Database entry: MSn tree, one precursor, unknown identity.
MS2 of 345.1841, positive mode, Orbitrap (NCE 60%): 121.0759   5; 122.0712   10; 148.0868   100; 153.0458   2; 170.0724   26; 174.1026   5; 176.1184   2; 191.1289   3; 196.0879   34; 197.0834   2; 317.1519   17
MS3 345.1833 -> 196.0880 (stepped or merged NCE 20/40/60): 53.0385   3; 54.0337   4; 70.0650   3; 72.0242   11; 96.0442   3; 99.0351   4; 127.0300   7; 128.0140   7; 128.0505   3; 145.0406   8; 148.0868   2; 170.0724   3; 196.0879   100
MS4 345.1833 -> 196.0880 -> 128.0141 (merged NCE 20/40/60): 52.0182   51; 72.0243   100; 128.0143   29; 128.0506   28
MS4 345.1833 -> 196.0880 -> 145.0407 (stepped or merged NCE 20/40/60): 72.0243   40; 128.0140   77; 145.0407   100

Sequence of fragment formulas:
C17H22FN6O+ -(C8H11N3)-> C9H11FN3O+ -(CH6FN)-> C8H5N2O+
In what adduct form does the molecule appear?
[M+H]+
Deduce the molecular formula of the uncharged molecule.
C17H21FN6O
Resolved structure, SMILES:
Cc1nc(N2CCN(c3cc(C4CCC4)ncn3)CC2)[nH]c(=O)c1F
